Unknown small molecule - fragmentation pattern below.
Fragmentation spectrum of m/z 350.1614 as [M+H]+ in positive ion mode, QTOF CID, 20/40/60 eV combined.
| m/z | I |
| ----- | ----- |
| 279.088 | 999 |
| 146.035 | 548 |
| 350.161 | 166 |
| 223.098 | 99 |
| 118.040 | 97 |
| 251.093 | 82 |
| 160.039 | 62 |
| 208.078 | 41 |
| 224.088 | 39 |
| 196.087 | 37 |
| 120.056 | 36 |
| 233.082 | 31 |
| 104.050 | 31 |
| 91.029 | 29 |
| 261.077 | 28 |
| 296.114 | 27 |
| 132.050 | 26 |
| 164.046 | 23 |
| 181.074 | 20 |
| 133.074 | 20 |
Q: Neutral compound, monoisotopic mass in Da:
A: 349.1539
Q: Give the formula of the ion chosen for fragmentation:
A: C19H20N5O2+
Q: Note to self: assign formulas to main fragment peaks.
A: 279.088 C15H11N4O2+; 251.093 C14H11N4O+; 223.098 C13H11N4+; 146.035 C7H4N3O+; 118.040 C6H4N3+
Q: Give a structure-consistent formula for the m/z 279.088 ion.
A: C15H11N4O2+
Q: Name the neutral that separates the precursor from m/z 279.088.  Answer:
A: C4H9N
Q: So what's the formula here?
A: C19H19N5O2
Q: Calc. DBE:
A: 13
Q: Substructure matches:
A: amide, benzene ring, imidazole, pyrimidine
Q: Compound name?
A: N-{5-[(cyclopropylmethyl)carbamoyl]-2-methylphenyl}imidazo[1,2-a]pyrimidine-2-carboxamide
Q: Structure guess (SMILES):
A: c1cnc2nc(C(=O)Nc3cc(C(=O)NCC4CC4)ccc3C)cn2c1
